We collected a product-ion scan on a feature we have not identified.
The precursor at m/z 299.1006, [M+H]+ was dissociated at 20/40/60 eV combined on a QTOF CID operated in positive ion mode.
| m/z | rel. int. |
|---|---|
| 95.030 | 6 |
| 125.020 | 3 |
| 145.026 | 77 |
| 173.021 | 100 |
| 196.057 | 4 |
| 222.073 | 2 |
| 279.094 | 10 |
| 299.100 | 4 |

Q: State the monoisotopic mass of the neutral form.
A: 298.0929
Q: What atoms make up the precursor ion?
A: C14H14F3N2O2+
Q: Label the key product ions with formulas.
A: 279.094 C14H13F2N2O2+; 173.021 C8H4F3O+; 145.026 C7H4F3+; 125.020 C7H3F2+
Q: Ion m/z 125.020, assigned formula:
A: C7H3F2+
Q: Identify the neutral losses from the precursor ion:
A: FH (hydrogen fluoride) to 279.094
Q: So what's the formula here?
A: C14H13F3N2O2
Q: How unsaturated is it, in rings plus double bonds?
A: 8
Q: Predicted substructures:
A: amide, benzene ring, trifluoromethyl
Q: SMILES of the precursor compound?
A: Cc1noc(C)c1N(C)C(=O)c1ccccc1C(F)(F)F
